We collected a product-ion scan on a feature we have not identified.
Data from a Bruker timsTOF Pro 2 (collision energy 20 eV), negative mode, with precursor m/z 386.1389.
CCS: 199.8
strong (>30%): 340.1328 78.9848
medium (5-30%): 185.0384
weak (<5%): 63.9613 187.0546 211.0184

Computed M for [M+HCOO]-: 386.1389 - 44.9982 = 341.1407
Elemental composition C15H23N3O4S (-0.7 ppm, RDBE 6), picked from 55 formulas within 10 ppm.
Working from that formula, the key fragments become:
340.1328 C15H22N3O4S-, loss of formic acid from the adduct (CH2O2)
185.0384 C7H9N2O2S-, loss of C9H15NO4
78.9848 CH3O2S-, loss of C15H21N3O4
Cleaved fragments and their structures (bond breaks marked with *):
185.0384 *NCc1ncccc1S(C)(=O)=O
78.9848 *S(C)(=O)=O
Candidate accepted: S(C)(=O)(=O)c1cccnc1CNC(=O)NCC1(COC)CCC1, C15H23N3O4S.
